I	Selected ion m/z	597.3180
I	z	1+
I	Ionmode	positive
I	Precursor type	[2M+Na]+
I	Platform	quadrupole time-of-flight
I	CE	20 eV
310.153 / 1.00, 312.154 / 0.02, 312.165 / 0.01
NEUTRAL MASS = 287.1634
FORMULA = C16H21N3O2
FRAGMENTS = 310.153 C16H21N3NaO2+
RDBE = 8
